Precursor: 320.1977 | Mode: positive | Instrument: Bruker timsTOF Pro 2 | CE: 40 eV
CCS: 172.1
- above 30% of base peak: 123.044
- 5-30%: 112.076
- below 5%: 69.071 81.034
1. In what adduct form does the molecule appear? [M+H]+
2. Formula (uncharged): C17H25N3O3
3. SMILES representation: N1(C(=O)c2cc(C)oc2C)CCN(C(=O)N2CCCCC2)CC1
